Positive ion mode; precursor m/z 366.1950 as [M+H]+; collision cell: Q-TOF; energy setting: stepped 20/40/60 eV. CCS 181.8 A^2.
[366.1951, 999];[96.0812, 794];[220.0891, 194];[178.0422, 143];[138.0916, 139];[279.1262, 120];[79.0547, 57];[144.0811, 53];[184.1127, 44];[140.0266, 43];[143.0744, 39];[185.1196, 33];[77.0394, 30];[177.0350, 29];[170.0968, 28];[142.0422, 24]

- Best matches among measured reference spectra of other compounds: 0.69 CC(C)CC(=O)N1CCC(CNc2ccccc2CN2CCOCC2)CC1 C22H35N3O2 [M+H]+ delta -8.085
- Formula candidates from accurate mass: C19H28ClN3O2 (+2.0 ppm), C18H28N3O3P (+2.5 ppm), C17H24F5N3 (-3.6 ppm), C15H32N3O3PS (-6.8 ppm), C16H28FNO7 (+7.5 ppm); 42 CHNOPSFCl formulas within 10 ppm
- What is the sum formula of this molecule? C19H28ClN3O2
- Which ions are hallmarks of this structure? 77.0394 = phenyl
- SMILES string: O=C(C)NC1CCC(Nc2ccc(Cl)c(CN3CCOCC3)c2)CC1
